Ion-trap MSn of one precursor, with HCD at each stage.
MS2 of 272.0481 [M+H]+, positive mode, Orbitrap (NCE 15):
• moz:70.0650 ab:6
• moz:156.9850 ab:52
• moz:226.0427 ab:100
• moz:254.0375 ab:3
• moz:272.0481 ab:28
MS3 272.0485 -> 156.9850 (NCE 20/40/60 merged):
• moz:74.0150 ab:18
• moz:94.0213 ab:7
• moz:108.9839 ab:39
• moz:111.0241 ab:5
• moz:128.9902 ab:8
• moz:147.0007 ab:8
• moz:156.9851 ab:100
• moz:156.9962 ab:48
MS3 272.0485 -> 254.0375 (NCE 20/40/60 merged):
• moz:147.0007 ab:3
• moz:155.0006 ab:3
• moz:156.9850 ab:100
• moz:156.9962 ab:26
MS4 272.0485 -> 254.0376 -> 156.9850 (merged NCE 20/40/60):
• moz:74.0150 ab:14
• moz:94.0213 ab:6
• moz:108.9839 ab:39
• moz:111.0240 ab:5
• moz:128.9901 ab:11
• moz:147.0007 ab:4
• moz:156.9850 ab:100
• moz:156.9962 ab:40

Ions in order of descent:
C12H12ClFNO3+ -(C5H9NO2)-> C7H3ClFO+
C12H12ClFNO3+ -(H2O)-> C12H10ClFNO2+ -(C5H7NO)-> C7H3ClFO+
Question: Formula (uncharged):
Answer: C12H11ClFNO3
Question: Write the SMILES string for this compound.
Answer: O=C(O)C1CCCN1C(=O)c1cccc(F)c1Cl
